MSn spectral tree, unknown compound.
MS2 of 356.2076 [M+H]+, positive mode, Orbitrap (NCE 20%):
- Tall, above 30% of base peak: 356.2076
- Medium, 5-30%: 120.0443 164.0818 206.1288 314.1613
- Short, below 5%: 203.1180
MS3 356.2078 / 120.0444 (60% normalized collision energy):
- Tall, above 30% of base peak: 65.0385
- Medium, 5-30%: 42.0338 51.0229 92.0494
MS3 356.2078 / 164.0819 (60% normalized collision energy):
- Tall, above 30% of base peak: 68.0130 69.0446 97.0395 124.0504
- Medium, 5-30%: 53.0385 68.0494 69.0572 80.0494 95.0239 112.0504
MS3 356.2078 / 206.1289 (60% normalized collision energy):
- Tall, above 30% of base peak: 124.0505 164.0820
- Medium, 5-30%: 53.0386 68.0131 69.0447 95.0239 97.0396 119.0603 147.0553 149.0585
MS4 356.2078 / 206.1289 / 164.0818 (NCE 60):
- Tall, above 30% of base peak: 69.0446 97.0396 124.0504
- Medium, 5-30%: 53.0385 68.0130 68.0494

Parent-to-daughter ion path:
C19H26N5O2+, minus C12H20N4O gives C7H6NO+
C19H26N5O2+, minus C11H16N2O gives C8H10N3O+
C19H26N5O2+, minus C8H10N2O gives C11H16N3O+, minus C3H6 gives C8H10N3O+
Question: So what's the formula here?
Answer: C19H25N5O2
Question: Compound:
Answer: N,6-DIMETHYL-N-[1-(3-PROPOXYPYRAZIN-2-YL)PYRROLIDIN-3-YL]PYRIDINE-3-CARBOXAMIDE
Question: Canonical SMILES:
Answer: C1(N(C)C(=O)c2ccc(C)nc2)CCN(c2nccnc2OCCC)C1
